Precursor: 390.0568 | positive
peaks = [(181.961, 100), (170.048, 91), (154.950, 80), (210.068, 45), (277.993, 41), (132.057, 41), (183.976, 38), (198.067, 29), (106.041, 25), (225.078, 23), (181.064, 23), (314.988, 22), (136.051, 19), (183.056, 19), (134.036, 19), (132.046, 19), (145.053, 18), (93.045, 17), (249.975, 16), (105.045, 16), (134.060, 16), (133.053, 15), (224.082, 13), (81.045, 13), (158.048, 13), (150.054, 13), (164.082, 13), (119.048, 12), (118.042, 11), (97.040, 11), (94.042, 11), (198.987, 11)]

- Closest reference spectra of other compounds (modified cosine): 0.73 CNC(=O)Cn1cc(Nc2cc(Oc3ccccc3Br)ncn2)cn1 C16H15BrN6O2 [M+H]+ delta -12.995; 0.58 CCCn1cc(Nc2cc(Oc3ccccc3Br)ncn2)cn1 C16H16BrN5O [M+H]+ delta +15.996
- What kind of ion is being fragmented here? [M+H]+
- If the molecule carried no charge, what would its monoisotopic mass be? 389.0487
- Give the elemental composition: C16H16BrN5O2
- Label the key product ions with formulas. 170.048 C8H4N5+; 154.950 C6H4Br+; 106.041 C5H4N3+
- Functional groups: methoxy, benzene ring, pyrazole, pyrimidine, aryl bromide
- Please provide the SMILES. COCCn1cc(Nc2cc(Oc3ccccc3Br)ncn2)cn1
- What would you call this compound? 6-(2-bromophenoxy)-N-[1-(2-methoxyethyl)-1H-pyrazol-4-yl]pyrimidin-4-amine
- Which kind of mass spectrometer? Bruker timsTOF Pro 2
- Collision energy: 60 eV
- Collision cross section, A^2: 187.6
